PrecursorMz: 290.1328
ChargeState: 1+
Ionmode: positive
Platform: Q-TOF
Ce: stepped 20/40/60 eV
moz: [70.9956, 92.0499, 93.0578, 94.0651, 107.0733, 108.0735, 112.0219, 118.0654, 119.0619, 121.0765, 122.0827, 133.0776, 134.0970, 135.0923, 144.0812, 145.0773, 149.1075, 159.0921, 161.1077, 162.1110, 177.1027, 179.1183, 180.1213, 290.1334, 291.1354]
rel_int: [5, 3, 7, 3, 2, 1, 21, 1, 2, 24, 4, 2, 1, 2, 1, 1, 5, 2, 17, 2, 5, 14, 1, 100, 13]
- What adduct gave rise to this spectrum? [M+H]+
- What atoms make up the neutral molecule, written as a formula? C15H19N3OS
- Structural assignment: s1cc(COC2CCN(c3ccnc(C)c3)C2)nc1C
- Compound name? 2-methyl-4-{3-[(2-methyl-1,3-thiazol-4-yl)methoxy]pyrrolidin-1-yl}pyridine
